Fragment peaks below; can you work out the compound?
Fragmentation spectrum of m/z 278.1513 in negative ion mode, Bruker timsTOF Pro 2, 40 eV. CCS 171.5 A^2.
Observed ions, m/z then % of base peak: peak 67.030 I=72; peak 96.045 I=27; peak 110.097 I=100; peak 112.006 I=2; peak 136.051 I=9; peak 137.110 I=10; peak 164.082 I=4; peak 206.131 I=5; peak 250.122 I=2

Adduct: [M-H]-
Neutral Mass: 279.1583
Fragments: 206.131 C11H16N3O-; 137.110 C8H13N2-; 136.051 C6H6N3O-; 96.045 C5H6NO-; 67.030 C3H3N2-
Formula: C14H21N3O3
Groups: carboxylic acid, amide, pyrazole
Smiles: CCC(CC)n1nccc1C(=O)NC1(C(=O)O)CCC1
